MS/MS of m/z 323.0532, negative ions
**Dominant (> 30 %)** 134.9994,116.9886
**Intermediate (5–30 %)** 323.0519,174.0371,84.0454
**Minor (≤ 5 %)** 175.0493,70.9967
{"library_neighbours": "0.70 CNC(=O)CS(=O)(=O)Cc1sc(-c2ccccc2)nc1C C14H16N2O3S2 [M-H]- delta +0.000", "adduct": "[M-H]-", "formula": "C14H16N2O3S2", "fragments": "174.0371 C10H8NS-; 134.9994 C3H5NO3S-; 116.9886 C3H3NO2S-", "smiles": "Cc1nc(-c2ccccc2)sc1CS(=O)(=O)C(C)C(N)=O", "instrument": "Bruker timsTOF Pro 2", "collision_energy": "20/40 eV combined", "ccs": "174.6"}
